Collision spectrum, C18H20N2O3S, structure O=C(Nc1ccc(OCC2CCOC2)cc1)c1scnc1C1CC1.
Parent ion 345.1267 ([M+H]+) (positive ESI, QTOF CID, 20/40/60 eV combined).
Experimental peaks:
big peaks, 30-100% at m/z 345.1272.
mid-size peaks, 5-30% at m/z 152.0172; 97.0109; 124.0219; 261.0700; 126.0376; 98.0062; 327.1168.
small peaks, 0-5% at m/z 273.0700; 220.1342.
